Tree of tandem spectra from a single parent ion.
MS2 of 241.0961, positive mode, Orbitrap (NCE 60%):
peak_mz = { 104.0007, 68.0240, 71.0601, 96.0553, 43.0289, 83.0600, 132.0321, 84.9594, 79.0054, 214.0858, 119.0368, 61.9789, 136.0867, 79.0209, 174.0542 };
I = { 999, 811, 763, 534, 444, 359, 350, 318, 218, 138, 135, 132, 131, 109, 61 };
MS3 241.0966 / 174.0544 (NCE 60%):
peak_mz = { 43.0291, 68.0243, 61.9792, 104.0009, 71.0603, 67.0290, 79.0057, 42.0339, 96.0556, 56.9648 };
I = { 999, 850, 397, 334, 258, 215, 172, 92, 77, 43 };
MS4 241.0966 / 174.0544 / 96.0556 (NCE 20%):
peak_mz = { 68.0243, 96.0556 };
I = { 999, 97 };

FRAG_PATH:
C9H14ClN6+, minus C4H5N gives C5H9ClN5+
{"adduct": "[M+H]+", "formula": "C9H13ClN6", "name": "Cyanazine", "smiles": "CCNc1nc(Cl)nc(NC(C)(C)C#N)n1"}
